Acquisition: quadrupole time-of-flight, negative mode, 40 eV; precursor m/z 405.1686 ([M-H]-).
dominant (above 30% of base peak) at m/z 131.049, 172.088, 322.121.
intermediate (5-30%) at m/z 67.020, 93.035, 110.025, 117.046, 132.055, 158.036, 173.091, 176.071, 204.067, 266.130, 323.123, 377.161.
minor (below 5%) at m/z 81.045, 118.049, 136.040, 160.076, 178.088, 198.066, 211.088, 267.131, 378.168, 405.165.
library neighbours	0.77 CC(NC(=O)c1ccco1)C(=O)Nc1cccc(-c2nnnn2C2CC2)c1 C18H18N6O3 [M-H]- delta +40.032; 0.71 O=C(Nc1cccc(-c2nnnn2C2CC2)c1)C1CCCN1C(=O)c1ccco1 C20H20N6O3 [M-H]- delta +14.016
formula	C21H22N6O3
groups	amide, benzene ring, piperidine, furan
smiles	O=C(Nc1cccc(-c2nnnn2C2CC2)c1)C1CCN(C(=O)c2ccco2)CC1
